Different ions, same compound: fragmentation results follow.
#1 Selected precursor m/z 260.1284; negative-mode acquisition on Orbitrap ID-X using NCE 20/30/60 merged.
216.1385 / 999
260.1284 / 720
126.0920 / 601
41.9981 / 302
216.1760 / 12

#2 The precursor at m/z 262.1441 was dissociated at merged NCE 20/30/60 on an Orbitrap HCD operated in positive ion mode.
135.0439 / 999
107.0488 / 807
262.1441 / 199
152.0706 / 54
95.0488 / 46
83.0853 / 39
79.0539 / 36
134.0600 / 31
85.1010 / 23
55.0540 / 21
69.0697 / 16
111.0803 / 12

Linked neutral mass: 261.1357 from 260.1284 as [M-H]-; 261.1368 from 262.1441 as [M+H]+
Formula	C15H19NO3
Fragments	from the [M+H]+ precursor, 152.0706 C8H10NO2+; 135.0439 C8H7O2+; 107.0488 C7H7O+; 95.0488 C6H7O+; 83.0853 C6H11+
Smiles	O=C(CCC1CCC1)NCc1ccc(C(=O)O)cc1
